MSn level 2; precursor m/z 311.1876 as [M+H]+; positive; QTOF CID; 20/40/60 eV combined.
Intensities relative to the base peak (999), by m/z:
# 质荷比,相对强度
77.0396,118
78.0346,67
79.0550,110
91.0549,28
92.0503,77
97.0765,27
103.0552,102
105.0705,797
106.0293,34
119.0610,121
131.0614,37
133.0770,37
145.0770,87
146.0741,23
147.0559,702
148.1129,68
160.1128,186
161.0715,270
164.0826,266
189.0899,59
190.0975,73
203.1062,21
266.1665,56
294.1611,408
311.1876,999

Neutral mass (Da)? 310.1794. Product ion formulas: 294.1611 C18H20N3O+; 164.0826 C8H10N3O+; 161.0715 C9H9N2O+; 147.0559 C8H7N2O+; 105.0705 C8H9+. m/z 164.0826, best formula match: C8H10N3O+. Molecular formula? C18H22N4O. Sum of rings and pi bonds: 10. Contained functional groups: amide, tertiary amine, aniline nitrogen, benzene ring, pyridine, piperazine. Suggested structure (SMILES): NC(=O)c1cccnc1N1CCN(CCc2ccccc2)CC1.
